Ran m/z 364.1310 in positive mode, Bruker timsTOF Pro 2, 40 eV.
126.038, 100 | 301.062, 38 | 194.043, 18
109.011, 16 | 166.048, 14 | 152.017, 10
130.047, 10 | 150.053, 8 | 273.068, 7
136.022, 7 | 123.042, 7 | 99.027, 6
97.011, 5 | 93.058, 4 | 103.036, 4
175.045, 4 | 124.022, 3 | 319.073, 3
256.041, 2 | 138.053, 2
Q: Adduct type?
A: [M+H]+
Q: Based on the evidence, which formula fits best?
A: C15H20F3N3O2S
Q: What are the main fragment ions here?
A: 301.062 C13H12F3N2OS+; 166.048 C6H7F3NO+; 126.038 C6H8NS+
Q: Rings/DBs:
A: 6
Q: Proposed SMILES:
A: CN(C)C(CNC(=O)C1CCC(C(F)(F)F)NC1=O)c1ccsc1
